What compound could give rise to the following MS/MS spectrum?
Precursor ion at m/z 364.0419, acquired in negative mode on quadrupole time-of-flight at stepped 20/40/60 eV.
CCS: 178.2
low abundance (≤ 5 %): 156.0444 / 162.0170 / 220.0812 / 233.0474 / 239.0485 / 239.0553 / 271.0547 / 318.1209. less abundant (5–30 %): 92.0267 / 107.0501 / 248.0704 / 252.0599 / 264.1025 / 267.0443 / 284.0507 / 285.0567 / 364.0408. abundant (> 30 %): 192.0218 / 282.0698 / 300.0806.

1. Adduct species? [M-H]-
2. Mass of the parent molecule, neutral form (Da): 365.0489
3. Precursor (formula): C17H15ClNO4S-
4. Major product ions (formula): 300.0806 C17H15ClNO2-, 282.0698 C17H13ClNO-, 264.1025 C17H14NO2-, 252.0599 C16H11ClN-, 192.0218 C10H7ClNO-, 107.0501 C7H7O-
5. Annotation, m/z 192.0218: C10H7ClNO-
6. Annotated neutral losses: O2S (sulfur dioxide) to 300.0806
7. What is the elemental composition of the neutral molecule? C17H16ClNO4S
8. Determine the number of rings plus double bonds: 10
9. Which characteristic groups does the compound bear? amide, methoxy, benzene ring, aryl chloride
10. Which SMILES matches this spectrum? COc1cccc(C(=O)N(C)C2CS(=O)(=O)c3ccc(Cl)cc32)c1
